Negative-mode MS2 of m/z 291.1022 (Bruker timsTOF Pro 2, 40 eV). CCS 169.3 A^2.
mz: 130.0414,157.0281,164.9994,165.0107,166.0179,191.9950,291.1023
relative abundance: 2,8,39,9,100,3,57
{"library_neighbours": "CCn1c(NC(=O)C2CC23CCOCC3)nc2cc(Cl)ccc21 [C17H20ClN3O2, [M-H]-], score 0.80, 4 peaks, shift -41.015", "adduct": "[M-H]-", "formula": "C14H17ClN4O", "fragments": "166.0179 C7H5ClN3-", "smiles": "NC1(C(=O)Nc2n[nH]c3c(Cl)cccc23)CCCCC1"}
